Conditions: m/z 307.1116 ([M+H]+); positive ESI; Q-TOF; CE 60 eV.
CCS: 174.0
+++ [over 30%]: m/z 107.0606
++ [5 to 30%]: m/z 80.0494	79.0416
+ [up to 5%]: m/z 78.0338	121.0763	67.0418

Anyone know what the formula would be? C15H18N2O3S. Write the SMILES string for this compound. CCOc1ccc(S(=O)(=O)N(CC)c2cccnc2)cc1.
